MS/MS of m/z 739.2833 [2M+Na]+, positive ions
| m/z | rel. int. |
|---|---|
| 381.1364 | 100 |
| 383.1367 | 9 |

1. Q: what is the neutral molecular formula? C18H22N4O2S
2. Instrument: Bruker timsTOF Pro 2
3. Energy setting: 40 eV
4. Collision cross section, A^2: 273.9
